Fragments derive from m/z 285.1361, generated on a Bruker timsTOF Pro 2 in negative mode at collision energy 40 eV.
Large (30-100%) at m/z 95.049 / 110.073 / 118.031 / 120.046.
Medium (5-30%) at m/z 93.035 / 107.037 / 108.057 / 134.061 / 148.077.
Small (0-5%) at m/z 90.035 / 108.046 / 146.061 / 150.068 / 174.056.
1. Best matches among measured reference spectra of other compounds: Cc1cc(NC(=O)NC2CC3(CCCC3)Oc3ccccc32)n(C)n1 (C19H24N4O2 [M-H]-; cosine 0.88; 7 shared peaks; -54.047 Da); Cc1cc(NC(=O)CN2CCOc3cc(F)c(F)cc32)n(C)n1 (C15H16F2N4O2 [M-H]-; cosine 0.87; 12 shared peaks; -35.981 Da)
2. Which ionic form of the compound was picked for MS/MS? [M-H]-
3. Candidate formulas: C15H18N4O2 (+1.4 ppm), C10H21F3N4S (-1.8 ppm), C8H15FN10O (+6.8 ppm); 24 CHNOPSFCl formulas within 10 ppm
4. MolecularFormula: C15H18N4O2
5. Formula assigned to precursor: C15H17N4O2-
6. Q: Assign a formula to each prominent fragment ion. 120.046 C7H6NO-; 118.031 C7H4NO-; 110.073 C5H8N3-; 108.057 C5H6N3-; 95.049 C6H7O-
7. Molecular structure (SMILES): Cc1cc(NC(=O)CN2CCOc3ccccc32)n(C)n1
